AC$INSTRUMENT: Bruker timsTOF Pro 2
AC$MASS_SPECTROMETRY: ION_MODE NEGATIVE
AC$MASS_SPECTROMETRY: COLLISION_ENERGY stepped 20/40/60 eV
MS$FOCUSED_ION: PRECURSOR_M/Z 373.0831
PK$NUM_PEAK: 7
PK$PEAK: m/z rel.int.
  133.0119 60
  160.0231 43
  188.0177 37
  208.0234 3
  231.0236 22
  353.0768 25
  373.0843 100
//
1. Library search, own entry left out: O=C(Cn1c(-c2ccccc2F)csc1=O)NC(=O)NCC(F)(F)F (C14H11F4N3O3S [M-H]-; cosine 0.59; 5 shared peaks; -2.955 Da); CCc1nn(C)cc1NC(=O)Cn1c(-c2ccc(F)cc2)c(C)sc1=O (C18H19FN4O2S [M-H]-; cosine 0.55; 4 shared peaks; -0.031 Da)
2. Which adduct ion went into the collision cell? [M-H]-
3. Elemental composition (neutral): C19H16F2N2O2S
4. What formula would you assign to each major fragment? 353.0768 C19H14FN2O2S-; 188.0177 C10H6NOS-; 160.0231 C9H6NS-
5. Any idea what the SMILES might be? O=C(Cn1c(-c2ccccc2F)csc1=O)NCCc1ccc(F)cc1
6. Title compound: 2-[4-(2-fluorophenyl)-2-oxo-2,3-dihydro-1,3-thiazol-3-yl]-N-[2-(4-fluorophenyl)ethyl]acetamide
